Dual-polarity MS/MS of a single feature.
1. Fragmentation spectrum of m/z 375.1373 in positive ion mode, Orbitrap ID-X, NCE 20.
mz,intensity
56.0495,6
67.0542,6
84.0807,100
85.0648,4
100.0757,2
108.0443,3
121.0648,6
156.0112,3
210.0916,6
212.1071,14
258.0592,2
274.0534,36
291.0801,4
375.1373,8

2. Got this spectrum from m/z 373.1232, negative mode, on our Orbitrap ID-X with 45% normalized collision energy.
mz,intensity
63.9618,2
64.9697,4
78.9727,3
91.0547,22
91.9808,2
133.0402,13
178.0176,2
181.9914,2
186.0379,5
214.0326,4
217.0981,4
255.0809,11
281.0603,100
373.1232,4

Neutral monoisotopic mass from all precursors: 374.1300 from 375.1373 as [M+H]+, 374.1305 from 373.1232 as [M-H]-.
1. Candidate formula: C19H22N2O4S
2. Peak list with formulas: from the [M+H]+ precursor, 274.0534 C14H12NO3S+, 212.1071 C14H14NO+, 210.0916 C14H12NO+, 121.0648 C8H9O+, 84.0807 C5H10N+
3. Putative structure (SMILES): O=C(Cc1ccccc1)Nc1ccc(S(=O)(=O)NCC2CCCO2)cc1
